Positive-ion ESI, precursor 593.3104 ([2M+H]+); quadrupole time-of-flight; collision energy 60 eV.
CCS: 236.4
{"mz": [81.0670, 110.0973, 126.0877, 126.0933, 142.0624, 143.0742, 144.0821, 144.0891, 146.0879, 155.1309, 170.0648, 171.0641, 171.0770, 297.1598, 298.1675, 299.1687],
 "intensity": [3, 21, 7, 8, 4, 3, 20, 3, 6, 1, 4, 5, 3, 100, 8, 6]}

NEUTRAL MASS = 296.1525
FORMULA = C18H20N2O2
FRAGMENTS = 297.1598 C18H21N2O2+, 144.0821 C10H10N+, 143.0742 C10H9N+, 126.0933 C7H12NO+, 110.0973 C7H12N+
SMILES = C(=O)(Cc1cnc2ccccc2c1)N1CCC(O)(C2CC2)C1
NAME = 1-(3-cyclopropyl-3-hydroxypyrrolidin-1-yl)-2-(quinolin-3-yl)ethan-1-one
